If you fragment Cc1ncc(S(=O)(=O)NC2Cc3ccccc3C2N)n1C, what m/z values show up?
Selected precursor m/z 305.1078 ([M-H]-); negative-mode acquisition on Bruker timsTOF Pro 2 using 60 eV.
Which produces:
77.9662:100[NO2S-] 80.0393:5[C4H4N2-] 95.0622:48[C5H7N2-] 174.0331:26[C5H8N3O2S-] 174.0389:5
CCS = 170.0
